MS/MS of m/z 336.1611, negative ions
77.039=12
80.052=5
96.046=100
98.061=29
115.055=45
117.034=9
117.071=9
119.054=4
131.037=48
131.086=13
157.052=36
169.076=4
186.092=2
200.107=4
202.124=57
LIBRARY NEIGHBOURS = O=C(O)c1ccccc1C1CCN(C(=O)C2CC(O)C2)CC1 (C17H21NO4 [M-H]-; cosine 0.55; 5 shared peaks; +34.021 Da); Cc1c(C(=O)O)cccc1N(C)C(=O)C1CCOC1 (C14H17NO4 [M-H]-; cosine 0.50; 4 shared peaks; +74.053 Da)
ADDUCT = [M-H]-
NEUTRAL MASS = 337.1678
CANDIDATE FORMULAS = C14H29ClN3O2P (-0.6 ppm), C21H23NO3 (+1.7 ppm), C11H21F2N7O3 (+2.9 ppm), C9H23F4N7S (+3.6 ppm), C16H24ClN5O (+4.3 ppm); 36 CHNOPSFCl formulas within 10 ppm
FORMULA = C21H23NO3
FRAGMENTS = 202.124 C13H16NO-; 157.052 C10H7NO-; 131.086 C10H11-; 131.037 C8H5NO-; 115.055 C9H7-; 98.061 C5H8NO-; 96.046 C5H6NO-; 77.039 C6H5-
GROUPS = carboxylic acid; amide; benzene ring
SMILES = CN(Cc1ccc(C(=O)O)cc1)C(=O)CC1CC(c2ccccc2)C1
INSTRUMENT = Bruker timsTOF Pro 2
COLLISION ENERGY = 60 eV
CCS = 188.2
